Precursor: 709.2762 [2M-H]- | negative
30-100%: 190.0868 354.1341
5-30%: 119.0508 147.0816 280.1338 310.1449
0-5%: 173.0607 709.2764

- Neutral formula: C20H21NO5
- Rings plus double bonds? 11
- Structure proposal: COc1ccc(CNC(=O)CC2CCOc3ccccc32)cc1C(=O)O
- MS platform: Bruker timsTOF Pro 2
- Energy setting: stepped 20/40/60 eV
- CCS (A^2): 260.7
